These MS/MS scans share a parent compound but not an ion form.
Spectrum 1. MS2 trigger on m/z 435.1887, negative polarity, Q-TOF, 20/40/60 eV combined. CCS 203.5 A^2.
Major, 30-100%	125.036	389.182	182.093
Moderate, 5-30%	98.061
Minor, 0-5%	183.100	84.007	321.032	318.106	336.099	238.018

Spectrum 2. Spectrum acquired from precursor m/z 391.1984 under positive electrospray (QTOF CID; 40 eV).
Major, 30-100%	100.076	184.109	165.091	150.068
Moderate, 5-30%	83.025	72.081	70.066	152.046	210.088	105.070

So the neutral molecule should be 390.1905 from 435.1887 as [M+HCOO]-, 390.1911 from 391.1984 as [M+H]+.
1. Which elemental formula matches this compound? C19H26N4O5
2. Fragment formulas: from the [M+H]+ precursor, 184.109 C8H14N3O2+; 165.091 C10H13O2+; 150.068 C7H8N3O+; 100.076 C5H10NO+; 83.025 C3H3N2O+
3. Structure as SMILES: N1(C(=O)NCCc2cc(OC)ccc2OC)CC(C)OC(c2nc(C)no2)C1
